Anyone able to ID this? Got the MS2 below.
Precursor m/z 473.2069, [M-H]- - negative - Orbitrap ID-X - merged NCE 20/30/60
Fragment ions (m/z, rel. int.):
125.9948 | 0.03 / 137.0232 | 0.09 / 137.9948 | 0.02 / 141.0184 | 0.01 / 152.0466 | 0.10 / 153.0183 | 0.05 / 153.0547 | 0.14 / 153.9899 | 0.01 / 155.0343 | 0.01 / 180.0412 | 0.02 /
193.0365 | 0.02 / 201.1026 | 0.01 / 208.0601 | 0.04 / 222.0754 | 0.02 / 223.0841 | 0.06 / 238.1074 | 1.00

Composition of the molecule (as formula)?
C28H30N2O5
Elucidated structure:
CCN(C(=O)c1cc(OC)c(OC)c(OC)c1)C(c1ccc(OC)cc1)c1c[nH]c2ccccc12
